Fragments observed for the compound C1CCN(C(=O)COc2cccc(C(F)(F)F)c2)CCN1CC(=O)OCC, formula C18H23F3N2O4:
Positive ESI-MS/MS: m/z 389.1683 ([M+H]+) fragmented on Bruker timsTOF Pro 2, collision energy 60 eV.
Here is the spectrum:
68.050 20
70.066 16
82.066 7
83.038 5
83.074 23
85.053 8
96.081 8
97.053 9
99.069 35
111.068 11
112.076 7
113.084 6
113.108 5
124.076 17
127.036 38
145.026 100
147.042 18
173.033 15
175.037 56
272.090 6
